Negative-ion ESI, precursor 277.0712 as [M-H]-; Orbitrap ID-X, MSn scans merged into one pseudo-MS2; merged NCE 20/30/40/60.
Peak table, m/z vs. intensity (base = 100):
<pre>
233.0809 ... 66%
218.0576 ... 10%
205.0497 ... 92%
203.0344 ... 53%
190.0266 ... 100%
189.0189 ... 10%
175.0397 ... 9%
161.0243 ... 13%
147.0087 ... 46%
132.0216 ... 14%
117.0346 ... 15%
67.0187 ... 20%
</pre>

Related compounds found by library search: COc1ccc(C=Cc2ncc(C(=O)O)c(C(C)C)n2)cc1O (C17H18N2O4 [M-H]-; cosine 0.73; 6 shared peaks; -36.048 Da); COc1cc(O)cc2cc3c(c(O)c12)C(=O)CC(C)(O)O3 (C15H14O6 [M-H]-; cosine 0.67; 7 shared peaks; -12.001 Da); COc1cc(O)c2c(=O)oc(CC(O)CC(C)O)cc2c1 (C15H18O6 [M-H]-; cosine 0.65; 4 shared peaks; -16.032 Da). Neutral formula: C14H14O6. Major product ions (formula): 233.0809 C13H13O4-; 205.0497 C11H9O4-; 203.0344 C11H7O4-; 190.0266 C10H6O4-; 161.0243 C9H5O3-. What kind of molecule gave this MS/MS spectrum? Benzopyrans / 1-benzopyrans. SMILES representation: COc1cc(OC)c2c(=O)cc(CCC(=O)O)oc2c1.
